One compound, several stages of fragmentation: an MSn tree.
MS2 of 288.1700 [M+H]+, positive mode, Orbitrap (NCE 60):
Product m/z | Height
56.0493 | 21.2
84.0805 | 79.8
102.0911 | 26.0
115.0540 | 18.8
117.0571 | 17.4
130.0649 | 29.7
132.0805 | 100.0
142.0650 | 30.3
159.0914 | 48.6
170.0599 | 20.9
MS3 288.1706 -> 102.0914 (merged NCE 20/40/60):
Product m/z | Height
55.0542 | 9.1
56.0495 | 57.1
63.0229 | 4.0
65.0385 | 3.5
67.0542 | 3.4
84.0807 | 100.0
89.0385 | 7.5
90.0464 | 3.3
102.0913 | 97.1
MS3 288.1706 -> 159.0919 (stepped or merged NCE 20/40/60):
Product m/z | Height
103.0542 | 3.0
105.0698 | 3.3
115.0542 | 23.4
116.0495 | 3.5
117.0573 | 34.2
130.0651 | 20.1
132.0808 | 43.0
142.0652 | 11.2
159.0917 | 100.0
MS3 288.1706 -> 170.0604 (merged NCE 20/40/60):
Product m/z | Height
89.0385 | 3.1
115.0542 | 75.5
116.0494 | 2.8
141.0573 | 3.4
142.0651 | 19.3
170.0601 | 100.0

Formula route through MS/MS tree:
C16H22N3O2+ -(C11H10N2O)-> C5H12NO+
C16H22N3O2+ -(C6H11NO2)-> C10H11N2+
C16H22N3O2+ -(C5H14N2O)-> C11H8NO+
{"formula": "C16H21N3O2", "name": "(2R)-2-amino-1-(3-hydroxypiperidin-1-yl)-3-(1H-indol-3-yl)propan-1-one", "smiles": "NC(Cc1c[nH]c2ccccc12)C(=O)N1CCCC(O)C1"}
